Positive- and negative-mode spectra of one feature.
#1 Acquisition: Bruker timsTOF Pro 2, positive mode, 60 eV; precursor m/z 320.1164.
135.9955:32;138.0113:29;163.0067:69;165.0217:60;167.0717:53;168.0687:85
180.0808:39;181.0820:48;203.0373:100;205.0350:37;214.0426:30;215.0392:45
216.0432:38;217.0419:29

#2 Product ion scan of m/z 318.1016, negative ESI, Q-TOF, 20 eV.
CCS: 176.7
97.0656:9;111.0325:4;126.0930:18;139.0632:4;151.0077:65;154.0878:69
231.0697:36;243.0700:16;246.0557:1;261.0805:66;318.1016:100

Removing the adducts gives 319.1091 from 320.1164 as [M+H]+; 319.1089 from 318.1016 as [M-H]-.
Which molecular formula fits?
C16H18ClN3O2
Fragment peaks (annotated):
from the [M-H]- precursor, 261.0805 C14H14ClN2O-; 231.0697 C13H12ClN2-; 154.0878 C8H12NO2-; 151.0077 C7H4ClN2-; 126.0930 C7H12NO-
Inferred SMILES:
c1cc(C#N)c(N2CC3COCCC3(C(=O)NC)C2)cc1Cl
